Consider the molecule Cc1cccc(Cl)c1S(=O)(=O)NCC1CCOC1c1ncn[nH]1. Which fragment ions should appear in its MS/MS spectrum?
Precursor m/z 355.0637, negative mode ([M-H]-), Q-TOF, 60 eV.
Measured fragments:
77.9660 100 NO2S-
78.9745 4 HNO2S-
108.0570 25 C5H6N3-
120.0456 26
120.0562 3 C6H6N3-
168.0127 4 C7H6NO2S-
203.9882 11
